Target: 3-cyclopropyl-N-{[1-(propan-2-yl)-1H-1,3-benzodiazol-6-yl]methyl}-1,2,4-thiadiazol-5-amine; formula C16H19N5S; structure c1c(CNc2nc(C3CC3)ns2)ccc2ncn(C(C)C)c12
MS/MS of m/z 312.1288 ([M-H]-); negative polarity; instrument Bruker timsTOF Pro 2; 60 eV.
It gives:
{[213.114]=15 [184.087]=23 [171.068]=74 [169.052]=100 [155.049]=55 [142.041]=30 [116.037]=18 [115.030]=16}
CCS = 181.1
